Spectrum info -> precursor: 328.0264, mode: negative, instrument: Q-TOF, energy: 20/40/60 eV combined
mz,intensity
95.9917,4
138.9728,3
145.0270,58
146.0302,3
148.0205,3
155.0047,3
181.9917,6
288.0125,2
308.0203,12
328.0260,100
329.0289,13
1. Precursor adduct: [M-H]-
2. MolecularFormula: C14H10F3NO3S
3. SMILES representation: COC(=O)c1csc(NC(=O)c2ccccc2C(F)(F)F)c1
